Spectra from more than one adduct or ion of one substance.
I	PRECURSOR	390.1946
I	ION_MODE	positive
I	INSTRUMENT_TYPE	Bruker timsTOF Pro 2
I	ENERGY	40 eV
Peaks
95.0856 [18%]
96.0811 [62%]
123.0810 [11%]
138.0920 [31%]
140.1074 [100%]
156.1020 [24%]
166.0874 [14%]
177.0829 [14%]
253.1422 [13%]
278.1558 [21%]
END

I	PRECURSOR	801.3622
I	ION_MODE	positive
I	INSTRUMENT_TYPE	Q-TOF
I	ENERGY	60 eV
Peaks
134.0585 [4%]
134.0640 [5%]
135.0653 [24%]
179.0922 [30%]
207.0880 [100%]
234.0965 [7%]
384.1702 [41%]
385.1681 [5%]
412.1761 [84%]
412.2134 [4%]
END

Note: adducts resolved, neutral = 389.1873 from 390.1946 as [M+H]+, 389.1865 from 801.3622 as [2M+Na]+.
Q: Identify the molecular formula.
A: C19H24FN5O3
Q: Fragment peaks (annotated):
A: from the [M+H]+ precursor, 278.1558 C16H21FNO2+, 156.1020 C8H14NO2+, 140.1074 C8H14NO+, 96.0811 C6H10N+, 95.0856 C7H11+
Q: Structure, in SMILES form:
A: Cc1nnnn1C(Cc1ccc(F)cc1)C(=O)N1CCCC(CCC(=O)O)C1
